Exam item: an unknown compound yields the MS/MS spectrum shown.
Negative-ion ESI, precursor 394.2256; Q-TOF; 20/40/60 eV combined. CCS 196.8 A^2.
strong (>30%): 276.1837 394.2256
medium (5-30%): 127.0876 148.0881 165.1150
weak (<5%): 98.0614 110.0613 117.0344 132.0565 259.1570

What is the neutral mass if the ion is [M-H]-? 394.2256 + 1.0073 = 395.2329 Da.
We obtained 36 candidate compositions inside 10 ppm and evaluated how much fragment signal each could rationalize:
C22H29N5O2 +1.9 ppm, 100%
C17H30ClN9 +4.1 ppm, 100%
C17H27F2N9 -7.3 ppm, 100%
C20H28F3N5 +8.1 ppm, 100%
C22H29N5O2 and C17H30ClN9 explain the fragments about equally well. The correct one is C22H29N5O2 (+1.9 ppm, RDBE 11).
Explaining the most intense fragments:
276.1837 C14H22N5O-, loss of C8H6O
259.1570 C14H19N4O-, loss of C8H9NO
165.1150 C8H13N4-, loss of C14H15NO2
148.0881 C8H10N3-, loss of C14H18N2O2
127.0876 C6H11N2O-, loss of C16H17N3O
Which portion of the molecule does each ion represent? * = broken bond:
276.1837 *N1CCCC(C(=O)N2CCCCC2c2n[nH]c(C)n2)C1
259.1570 *CCCC(C*)C(=O)N1CCCCC1c1n[nH]c(C)n1
165.1150 *N1CCCCC1c1n[nH]c(C)n1
148.0881 *CCCCC(*)c1n[nH]c(C)n1
Formula C22H29N5O2 - structure Cc1nc(C2CCCCN2C(=O)C2CCCN(C(=O)Cc3ccccc3)C2)n[nH]1.
